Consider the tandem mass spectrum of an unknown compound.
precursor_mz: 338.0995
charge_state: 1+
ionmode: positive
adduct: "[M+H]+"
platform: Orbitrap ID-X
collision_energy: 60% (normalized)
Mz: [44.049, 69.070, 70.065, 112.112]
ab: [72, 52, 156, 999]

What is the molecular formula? C15H19N3O2S2
Connectivity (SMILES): CC1CCN(Cc2nnc(SCC(=O)c3cccs3)o2)CC1
Identity: 2-({5-[(4-methyl-1-piperidinyl)methyl]-1,3,4-oxadiazol-2-yl}sulfanyl)-1-(2-thienyl)ethanone
